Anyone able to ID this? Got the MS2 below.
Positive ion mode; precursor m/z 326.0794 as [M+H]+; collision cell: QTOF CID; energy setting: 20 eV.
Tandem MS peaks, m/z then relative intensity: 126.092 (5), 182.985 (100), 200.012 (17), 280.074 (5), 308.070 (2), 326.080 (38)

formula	C15H16ClNO5
smiles	O=C(NC1CCC(C(=O)O)CC1)c1cc(Cl)c2c(c1)OCO2
